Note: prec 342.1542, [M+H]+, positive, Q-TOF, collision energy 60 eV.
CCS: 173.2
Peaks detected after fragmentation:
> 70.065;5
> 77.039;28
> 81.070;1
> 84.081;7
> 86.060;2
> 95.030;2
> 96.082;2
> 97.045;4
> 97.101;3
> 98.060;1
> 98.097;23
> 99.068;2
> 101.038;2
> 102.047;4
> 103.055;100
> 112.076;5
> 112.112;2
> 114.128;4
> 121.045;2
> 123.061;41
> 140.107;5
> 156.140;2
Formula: C17H24FNO3S
Smiles: CC1CCCC(C)N1C(=O)CS(=O)(=O)C(C)c1cccc(F)c1
